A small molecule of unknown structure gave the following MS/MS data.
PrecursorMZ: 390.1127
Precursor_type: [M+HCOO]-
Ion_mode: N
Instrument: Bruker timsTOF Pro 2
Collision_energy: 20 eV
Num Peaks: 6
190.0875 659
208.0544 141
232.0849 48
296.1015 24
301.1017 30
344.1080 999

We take [M+HCOO]-, so the intact neutral weighs 390.1127 - 44.9982 = 345.1145 Da.
Mass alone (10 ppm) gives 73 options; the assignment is C17H19N3O3S, error -0.6 ppm, RDBE 10.
Top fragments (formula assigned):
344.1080 C17H18N3O3S-, loss of formic acid from the adduct (CH2O2)
190.0875 C11H12NO2-, loss of C7H8N2O3S
Which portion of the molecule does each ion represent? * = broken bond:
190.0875 *NC(C)c1cc2cccc(OC)c2o1
Compound: 3-[1-(7-methoxy-1-benzofuran-2-yl)ethyl]-1-[1-(1,3-thiazol-2-yl)ethyl]urea. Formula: C17H19N3O3S. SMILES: COc1cccc2cc(C(C)NC(=O)NC(C)c3nccs3)oc12.
